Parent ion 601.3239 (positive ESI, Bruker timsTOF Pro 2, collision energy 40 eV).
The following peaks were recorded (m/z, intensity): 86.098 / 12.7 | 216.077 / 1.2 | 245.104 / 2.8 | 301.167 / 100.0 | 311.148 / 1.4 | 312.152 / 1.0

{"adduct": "[2M+H]+", "neutral_mass": "300.1586", "formula": "C16H20N4O2", "rdbe": "9", "groups": "amide; lactam; nitrile; pyridine", "smiles": "CC(C)CN1CC(C(=O)NCc2cncc(C#N)c2)CC1=O"}
